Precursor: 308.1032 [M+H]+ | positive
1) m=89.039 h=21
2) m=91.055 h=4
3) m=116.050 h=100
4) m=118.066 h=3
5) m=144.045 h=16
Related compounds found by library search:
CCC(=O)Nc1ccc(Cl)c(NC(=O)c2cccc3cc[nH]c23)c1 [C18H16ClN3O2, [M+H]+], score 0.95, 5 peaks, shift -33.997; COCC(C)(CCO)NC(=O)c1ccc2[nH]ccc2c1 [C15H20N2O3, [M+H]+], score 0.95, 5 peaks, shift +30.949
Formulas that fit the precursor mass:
C17H13N3O3 (+0.8 ppm), C10H19ClN5O2P (-1.8 ppm), C7H20ClFN5O3P (-5.6 ppm), C17H13F4N (-8.1 ppm), C8H20F2N3O3PS (+9.2 ppm); 47 CHNOPSFCl formulas within 10 ppm
Neutral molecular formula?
C17H13N3O3
What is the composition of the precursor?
C17H14N3O3+
Substructures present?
amide, benzene ring, indole
Give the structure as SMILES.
Cn1c(=O)oc2cc(NC(=O)c3ccc4cc[nH]c4c3)ccc21
Which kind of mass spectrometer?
Bruker timsTOF Pro 2
CE:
60 eV
Collision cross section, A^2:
175.2
